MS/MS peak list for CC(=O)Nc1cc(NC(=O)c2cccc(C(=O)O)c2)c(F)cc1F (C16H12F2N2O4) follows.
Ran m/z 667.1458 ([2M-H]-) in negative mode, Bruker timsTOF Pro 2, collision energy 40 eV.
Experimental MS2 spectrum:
strong (>30%): 333.069 313.063 293.057
medium (5-30%): 271.053 249.068
